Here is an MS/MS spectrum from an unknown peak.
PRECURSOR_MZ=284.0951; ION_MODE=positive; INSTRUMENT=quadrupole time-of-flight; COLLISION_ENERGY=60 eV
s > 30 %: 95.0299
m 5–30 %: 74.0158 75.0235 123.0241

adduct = [M+H]+
formula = C14H10FN5O
smiles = O=C(Nc1cnn(-c2ncccn2)c1)c1ccc(F)cc1
